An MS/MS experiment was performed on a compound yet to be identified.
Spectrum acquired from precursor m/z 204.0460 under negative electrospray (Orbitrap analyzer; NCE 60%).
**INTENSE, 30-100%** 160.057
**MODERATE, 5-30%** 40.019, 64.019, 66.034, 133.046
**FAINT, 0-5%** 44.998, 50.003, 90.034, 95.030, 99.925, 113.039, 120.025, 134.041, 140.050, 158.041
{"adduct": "[M-H]-", "neutral_losses": "CO2 (carbon dioxide) to 160.057", "formula": "C11H8FNO2", "smiles": "Fc1ccc(-c2c[nH]cc2C(=O)O)cc1"}
